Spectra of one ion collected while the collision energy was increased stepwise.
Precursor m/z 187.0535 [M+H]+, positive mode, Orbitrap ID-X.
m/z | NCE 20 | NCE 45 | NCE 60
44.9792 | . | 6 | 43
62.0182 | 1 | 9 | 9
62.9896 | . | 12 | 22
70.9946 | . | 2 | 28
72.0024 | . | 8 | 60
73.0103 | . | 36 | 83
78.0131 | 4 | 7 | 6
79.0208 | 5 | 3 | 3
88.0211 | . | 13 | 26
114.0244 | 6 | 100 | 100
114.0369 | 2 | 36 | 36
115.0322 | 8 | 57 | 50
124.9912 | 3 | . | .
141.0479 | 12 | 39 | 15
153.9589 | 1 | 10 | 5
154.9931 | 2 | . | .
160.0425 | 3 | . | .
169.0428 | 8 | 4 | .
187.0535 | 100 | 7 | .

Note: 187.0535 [C7H11N2O2S+] is the top peak at low CE, replaced by 114.0244 [C4H6N2S+] once the energy is high.
- Peak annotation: 141.0479 C6H9N2S+, 115.0322 C4H7N2S+, 114.0244 C4H6N2S+
- Chemical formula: C7H10N2O2S
- In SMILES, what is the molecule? Cc1csc(NC(C)C(=O)O)n1
